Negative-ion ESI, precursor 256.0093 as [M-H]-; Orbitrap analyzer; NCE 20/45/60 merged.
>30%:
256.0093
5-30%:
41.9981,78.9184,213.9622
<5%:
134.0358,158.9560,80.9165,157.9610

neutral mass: 257.0164
precursor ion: C9H11BrN3O-
fragments: 213.9622 C6H5BrN3O-, 78.9184 Br-, 41.9981 CNO-
diagnostic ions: 78.9184 = bromide; 41.9981 = cyanate
formula: C9H12BrN3O
rdbe: 5
groups: amide, pyrazole, aryl bromide
smiles: Cc1[nH]nc(C(=O)N2CC(C)C2)c1Br
